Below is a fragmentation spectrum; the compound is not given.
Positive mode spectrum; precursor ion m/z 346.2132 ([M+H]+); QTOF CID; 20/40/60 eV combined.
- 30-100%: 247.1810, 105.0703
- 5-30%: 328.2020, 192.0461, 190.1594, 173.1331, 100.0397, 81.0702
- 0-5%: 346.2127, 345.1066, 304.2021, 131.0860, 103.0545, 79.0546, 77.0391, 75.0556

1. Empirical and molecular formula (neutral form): C19H27N3O3
2. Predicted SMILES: C(NC(=O)CNC(=O)CNC(C)=O)C1(c2cccc(C)c2)CCCC1
